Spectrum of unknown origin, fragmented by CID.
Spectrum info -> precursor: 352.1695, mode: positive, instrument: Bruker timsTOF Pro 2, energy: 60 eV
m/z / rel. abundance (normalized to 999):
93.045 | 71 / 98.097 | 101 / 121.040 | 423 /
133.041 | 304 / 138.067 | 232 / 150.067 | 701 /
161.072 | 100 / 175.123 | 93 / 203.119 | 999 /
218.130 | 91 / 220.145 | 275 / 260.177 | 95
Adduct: [M+H]+
Formula: C17H25N3O3S
Smiles: CC1(NC(=O)c2ccc(N3CCCCCC3)nc2)CCS(=O)(=O)C1
